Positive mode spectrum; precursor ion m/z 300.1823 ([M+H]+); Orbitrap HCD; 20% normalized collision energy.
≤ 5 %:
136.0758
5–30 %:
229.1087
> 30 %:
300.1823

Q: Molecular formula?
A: C16H21N5O
Q: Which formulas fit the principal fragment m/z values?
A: 229.1087 C12H13N4O+
Q: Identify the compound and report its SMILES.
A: O=C(NCC1CC1)C1CCCN(c2ncnc3[nH]ccc23)C1
